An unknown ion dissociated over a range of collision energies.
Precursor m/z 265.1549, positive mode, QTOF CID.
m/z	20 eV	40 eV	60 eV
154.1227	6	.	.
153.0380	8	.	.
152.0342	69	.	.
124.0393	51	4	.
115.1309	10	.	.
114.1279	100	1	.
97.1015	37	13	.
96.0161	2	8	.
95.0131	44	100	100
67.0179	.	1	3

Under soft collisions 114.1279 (C7H16N+) leads; under hard collisions 95.0131 (C5H3O2+) leads.
{"adduct": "[M+H]+", "fragments": "152.0342 C7H6NO3+, 124.0393 C6H6NO2+, 114.1279 C7H16N+, 97.1015 C7H13+, 95.0131 C5H3O2+", "formula": "C14H20N2O3", "smiles": "CC1CCCCC1NC(=O)CNC(=O)c1ccoc1"}
